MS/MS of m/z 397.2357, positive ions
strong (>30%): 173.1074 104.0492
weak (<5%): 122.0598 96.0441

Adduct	[M+H]+
Formula	C21H28N6O2
Smiles	CC(C)c1nc(CNC2CCN(c3cc(=O)n(C)c(=O)n3C)C2)c2ccccn12
Instrument	Orbitrap ID-X
Collision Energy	NCE 15/20/60 merged
